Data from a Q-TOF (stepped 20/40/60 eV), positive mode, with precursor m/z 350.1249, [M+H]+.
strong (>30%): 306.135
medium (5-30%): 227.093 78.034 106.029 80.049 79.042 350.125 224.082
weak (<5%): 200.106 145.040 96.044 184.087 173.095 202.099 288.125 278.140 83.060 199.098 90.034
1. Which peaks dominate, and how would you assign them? 306.135 C17H16N5O+, 227.093 C12H11N4O+, 106.029 C6H4NO+, 80.049 C5H6N+, 78.034 C5H4N+
2. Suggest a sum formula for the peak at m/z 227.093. C12H11N4O+
3. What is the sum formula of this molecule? C18H15N5O3
4. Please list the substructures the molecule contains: carboxylic acid, amide, benzene ring, pyridine
5. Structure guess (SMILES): [nH]1nc(C2CC2)nc1-c1cccc(NC(=O)c2ccnc(C(=O)O)c2)c1
6. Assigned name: 4-{[3-(3-cyclopropyl-1H-1,2,4-triazol-5-yl)phenyl]carbamoyl}pyridine-2-carboxylic acid
